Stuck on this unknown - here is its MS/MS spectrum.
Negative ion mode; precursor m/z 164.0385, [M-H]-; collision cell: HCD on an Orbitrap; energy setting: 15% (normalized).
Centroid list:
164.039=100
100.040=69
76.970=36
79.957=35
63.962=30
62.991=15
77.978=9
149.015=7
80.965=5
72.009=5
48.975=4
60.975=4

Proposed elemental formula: C5H11NO3S
Please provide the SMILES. C[S+]([O-])CCC(N)C(=O)O
